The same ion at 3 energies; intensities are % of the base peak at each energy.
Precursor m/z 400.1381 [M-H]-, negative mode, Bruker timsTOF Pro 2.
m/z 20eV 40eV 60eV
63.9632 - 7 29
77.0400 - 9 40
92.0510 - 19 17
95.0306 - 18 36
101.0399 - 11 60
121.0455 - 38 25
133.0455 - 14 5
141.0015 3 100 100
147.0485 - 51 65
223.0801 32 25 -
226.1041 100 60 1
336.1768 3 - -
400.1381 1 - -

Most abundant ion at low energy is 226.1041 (C15H13FN-); at high energy it is 141.0015 (C6H5O2S-).
{"fragments": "226.1041 C15H13FN-, 223.0801 C12H15O2S-, 147.0485 C6H11O2S-, 141.0015 C6H5O2S-, 133.0455 C9H6F-, 121.0455 C8H6F-, 101.0399 C8H5-, 95.0306 C6H4F-", "formula": "C22H24FNO3S", "name": "1-(benzenesulfonyl)-N-[(1R,2S)-2-(3-fluorophenyl)cyclopropyl]cyclohexane-1-carboxamide", "smiles": "O=C(NC1CC1c1cccc(F)c1)C1(S(=O)(=O)c2ccccc2)CCCCC1"}
